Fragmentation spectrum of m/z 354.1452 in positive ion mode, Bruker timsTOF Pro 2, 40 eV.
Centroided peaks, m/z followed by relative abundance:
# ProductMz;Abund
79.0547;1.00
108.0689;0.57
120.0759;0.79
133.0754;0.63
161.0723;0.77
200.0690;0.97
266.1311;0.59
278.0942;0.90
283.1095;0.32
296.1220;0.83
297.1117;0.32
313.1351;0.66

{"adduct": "[M+H]+", "precursor_ion": "C19H20N3O4+", "formula": "C19H19N3O4", "groups": "carboxylic acid, amide, lactam, aniline nitrogen, benzene ring", "smiles": "CN1CCC(=O)Nc2cc(C(=O)NCc3ccc(C(=O)O)cc3)ccc21", "name": "4-{[(1-methyl-4-oxo-2,3,4,5-tetrahydro-1H-1,5-benzodiazepin-7-yl)formamido]methyl}benzoic acid"}
